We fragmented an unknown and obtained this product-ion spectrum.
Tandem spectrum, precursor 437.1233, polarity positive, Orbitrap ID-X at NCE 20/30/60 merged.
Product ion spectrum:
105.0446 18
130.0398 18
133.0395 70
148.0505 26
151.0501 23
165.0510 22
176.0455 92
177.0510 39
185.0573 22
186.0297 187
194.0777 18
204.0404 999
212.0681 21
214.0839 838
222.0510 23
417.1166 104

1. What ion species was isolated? [M+H]+
2. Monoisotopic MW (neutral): 436.1159
3. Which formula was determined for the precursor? C20H17F4N4O3+
4. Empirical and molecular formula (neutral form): C20H16F4N4O3
5. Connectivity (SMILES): Cc1cc(C(=O)N2CCC(F)(c3cccc(C(F)(F)F)c3)C2)nc2[nH]c(=O)[nH]c(=O)c12
